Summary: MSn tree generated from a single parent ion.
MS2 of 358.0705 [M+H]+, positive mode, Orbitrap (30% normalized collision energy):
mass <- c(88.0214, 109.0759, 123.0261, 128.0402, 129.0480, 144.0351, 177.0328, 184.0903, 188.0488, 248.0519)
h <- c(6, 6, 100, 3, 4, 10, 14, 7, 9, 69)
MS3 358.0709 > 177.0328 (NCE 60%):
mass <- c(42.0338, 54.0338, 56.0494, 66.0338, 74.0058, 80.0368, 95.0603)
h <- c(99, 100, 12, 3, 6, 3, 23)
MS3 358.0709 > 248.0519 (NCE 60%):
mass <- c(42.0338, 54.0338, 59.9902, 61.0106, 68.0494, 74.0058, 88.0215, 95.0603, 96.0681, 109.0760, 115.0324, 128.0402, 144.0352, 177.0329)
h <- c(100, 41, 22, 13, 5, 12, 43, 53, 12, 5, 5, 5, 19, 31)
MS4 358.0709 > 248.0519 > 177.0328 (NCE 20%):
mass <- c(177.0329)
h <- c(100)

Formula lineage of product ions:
C14H20N3O2S3+ -(C6H6S)-> C8H14N3O2S2+
1. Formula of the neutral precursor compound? C14H19N3O2S3
2. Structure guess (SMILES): c1(C)nc(S(=O)(=O)N2CCSC(c3cccs3)CC2)cn1C
